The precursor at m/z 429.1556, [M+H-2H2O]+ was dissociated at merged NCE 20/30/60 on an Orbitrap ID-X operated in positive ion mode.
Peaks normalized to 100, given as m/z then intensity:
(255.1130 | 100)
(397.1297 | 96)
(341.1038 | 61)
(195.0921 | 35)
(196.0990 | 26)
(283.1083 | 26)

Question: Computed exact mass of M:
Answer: 464.1696
Question: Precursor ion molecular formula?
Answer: C24H21N4O4+
Question: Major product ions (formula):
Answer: 397.1297 C23H17N4O3+; 341.1038 C20H13N4O2+; 255.1130 C15H15N2O2+
Question: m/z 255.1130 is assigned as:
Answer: C15H15N2O2+
Question: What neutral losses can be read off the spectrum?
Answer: CH4O (methanol) to 397.1297
Question: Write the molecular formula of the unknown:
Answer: C24H24N4O6
Question: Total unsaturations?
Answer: 15
Question: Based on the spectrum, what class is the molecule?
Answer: Carboxylic acids and derivatives / Amino acids, peptides, and analogues
Question: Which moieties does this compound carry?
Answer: ester; lactam; alcohol; methoxy; benzene ring; pyrimidine
Question: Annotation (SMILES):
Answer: COC(=O)C(CC1(O)c2ccccc2N2C(=O)C(C)(C)N(O)C21)n1cnc2ccccc2c1=O
Question: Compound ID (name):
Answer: Tryptoquivaline R
